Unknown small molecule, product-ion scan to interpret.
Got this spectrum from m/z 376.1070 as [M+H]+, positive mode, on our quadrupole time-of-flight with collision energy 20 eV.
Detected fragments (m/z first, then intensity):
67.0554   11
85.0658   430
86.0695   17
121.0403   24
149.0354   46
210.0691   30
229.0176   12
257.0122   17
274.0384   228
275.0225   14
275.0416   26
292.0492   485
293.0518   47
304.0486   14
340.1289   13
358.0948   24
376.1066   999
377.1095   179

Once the [M+H]+ adduct is accounted for, M = 376.1070 - 1.0073 = 375.0997 Da.
123 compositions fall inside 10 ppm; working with C18H18ClN3O4 (+3.0 ppm; RDBE 11).
Given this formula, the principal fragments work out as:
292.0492 C13H11ClN3O3+, loss of C5H8O
274.0384 C13H9ClN3O2+, loss of C5H10O2
210.0691 C11H13ClNO+, loss of C7H6N2O3
149.0354 C7H5N2O2+, loss of C11H14ClNO2
85.0658 C5H9O+, loss of C13H10ClN3O3
Correct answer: NC(=O)c1cccc(C(=O)Nc2cc(Cl)ccc2OCC2CCCO2)n1 with formula C18H18ClN3O4
